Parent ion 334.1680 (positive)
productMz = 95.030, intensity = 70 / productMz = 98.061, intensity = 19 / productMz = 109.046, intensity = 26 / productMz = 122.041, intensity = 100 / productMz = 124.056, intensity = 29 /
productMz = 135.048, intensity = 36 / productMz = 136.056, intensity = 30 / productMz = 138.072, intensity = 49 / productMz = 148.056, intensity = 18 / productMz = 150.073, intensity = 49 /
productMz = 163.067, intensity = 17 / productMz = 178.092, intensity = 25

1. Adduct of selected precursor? [M+H]+
2. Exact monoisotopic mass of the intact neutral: 333.1601
3. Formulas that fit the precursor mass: C16H20FN5O2 (+1.9 ppm), C11H20F5N5O (+5.8 ppm), C15H24FNO6 (+5.9 ppm), C10H25ClFN5O4 (+8.4 ppm), C11H18F3N9 (-9.0 ppm); 37 CHNOPSFCl formulas within 10 ppm
4. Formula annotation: C16H20FN5O2
5. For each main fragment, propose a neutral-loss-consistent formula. 150.073 C9H9FN+, 138.072 C8H9FN+, 136.056 C8H7FN+, 135.048 C8H6FN+, 124.056 C7H7FN+, 122.041 C7H5FN+, 109.046 C7H6F+, 95.030 C6H4F+
6. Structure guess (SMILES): C1CN(C(=O)Cn2cc(COC)nn2)CCN1c1ccc(F)cc1
7. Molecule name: 1-[4-(4-fluorophenyl)piperazin-1-yl]-2-[4-(methoxymethyl)-1H-1,2,3-triazol-1-yl]ethan-1-one
8. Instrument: Bruker timsTOF Pro 2
9. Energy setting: 60 eV
10. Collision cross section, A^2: 176.0
